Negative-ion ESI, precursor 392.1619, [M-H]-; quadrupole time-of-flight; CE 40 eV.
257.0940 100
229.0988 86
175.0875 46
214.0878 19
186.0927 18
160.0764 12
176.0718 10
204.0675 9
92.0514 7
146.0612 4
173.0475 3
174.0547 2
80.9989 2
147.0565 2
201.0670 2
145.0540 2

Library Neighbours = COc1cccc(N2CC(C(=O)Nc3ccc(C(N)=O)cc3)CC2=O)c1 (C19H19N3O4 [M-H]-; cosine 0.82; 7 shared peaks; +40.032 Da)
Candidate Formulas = C16H28ClF4NO3 (-0.5 ppm), C22H23N3O4 (+0.8 ppm), C13H29ClFN3O7 (+3.5 ppm), C15H23ClF3N7 (+9.2 ppm); 99 CHNOPSFCl formulas within 10 ppm
Formula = C22H23N3O4
Smiles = COc1cccc(N2CC(C(=O)Nc3ccc(C(=O)NC4CC4)cc3)CC2=O)c1
Name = N-[4-(cyclopropylcarbamoyl)phenyl]-1-(3-methoxyphenyl)-5-oxopyrrolidine-3-carboxamide
